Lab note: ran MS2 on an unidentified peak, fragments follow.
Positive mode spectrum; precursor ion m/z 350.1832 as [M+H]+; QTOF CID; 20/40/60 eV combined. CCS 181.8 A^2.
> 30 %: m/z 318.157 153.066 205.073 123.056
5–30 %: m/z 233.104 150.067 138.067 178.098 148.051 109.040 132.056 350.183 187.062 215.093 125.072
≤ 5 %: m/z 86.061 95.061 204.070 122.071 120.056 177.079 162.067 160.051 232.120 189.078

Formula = C16H23N5O4
Groups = amide; methoxy; pyrazole
Smiles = CCn1cc(OC2COCC2NC(=O)c2cn(C)nc2COC)cn1
Name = N-[(3S,4S)-4-[(1-ethyl-1H-pyrazol-4-yl)oxy]oxolan-3-yl]-3-(methoxymethyl)-1-methyl-1H-pyrazole-4-carboxamide
